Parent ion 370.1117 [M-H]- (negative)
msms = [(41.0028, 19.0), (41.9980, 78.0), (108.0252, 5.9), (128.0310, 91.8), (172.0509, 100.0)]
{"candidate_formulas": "C14H20F3NO7 (-0.6 ppm), C18H15F2N5O2 (-1.1 ppm), C10H23Cl2N9S (+4.2 ppm), C11H22ClN5O7 (-4.8 ppm); 51 CHNOPSFCl formulas within 5 ppm", "formula": "C18H15F2N5O2", "fragments": "172.0509 C9H6N3O-, 128.0310 C6H4F2N-, 108.0252 C6H3FN-, 41.9980 CNO-, 41.0028 C2HO-", "groups": "urea, benzene ring, pyridine, aryl fluoride", "smiles": "O=C(NCCn1nc(-c2cccnc2)ccc1=O)Nc1ccc(F)cc1F", "instrument": "Orbitrap ID-X", "collision_energy": "60% (normalized)"}
